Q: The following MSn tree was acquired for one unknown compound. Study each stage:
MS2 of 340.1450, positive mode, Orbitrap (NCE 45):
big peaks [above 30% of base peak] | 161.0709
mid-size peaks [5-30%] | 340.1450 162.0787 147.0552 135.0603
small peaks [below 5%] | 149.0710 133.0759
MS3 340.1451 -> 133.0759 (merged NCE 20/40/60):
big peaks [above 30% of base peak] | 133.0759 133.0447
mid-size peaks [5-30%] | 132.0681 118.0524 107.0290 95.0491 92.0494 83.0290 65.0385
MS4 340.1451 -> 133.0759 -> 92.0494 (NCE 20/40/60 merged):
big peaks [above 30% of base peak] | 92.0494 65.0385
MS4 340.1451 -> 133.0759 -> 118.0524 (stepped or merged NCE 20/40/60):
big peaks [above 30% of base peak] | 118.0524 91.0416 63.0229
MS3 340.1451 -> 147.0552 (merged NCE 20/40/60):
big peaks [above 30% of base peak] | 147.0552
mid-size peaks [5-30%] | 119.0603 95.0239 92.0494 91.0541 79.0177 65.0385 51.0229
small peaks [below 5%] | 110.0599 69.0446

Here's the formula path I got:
C19H19FN3O2+ -(C11H10FNO2)-> C8H9N2+ -(C2H3N)-> C6H6N+
C19H19FN3O2+ -(C11H10FNO2)-> C8H9N2+ -(CH3)-> C7H6N2+
C19H19FN3O2+ -(C11H12FNO)-> C8H7N2O+
{"adduct": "[M+H]+", "formula": "C19H18FN3O2", "smiles": "Cn1nccc1-c1ccc(CNC(=O)C2(c3ccc(F)cc3)CC2)o1"}
